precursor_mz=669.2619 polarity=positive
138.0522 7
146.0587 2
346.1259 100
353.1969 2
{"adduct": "[2M+Na]+", "formula": "C16H21NO6", "precursor_ion": "C32H42N2NaO12+", "fragments": "346.1259 C16H21NNaO6+, 138.0522 C5H9NNaO2+", "groups": "carboxylic acid; amide; methoxy; benzene ring", "smiles": "COc1ccc(C(CC(=O)O)NC(=O)C2CCCO2)cc1OC", "instrument": "Bruker timsTOF Pro 2", "collision_energy": "20/40/60 eV combined", "ccs": "263.4"}
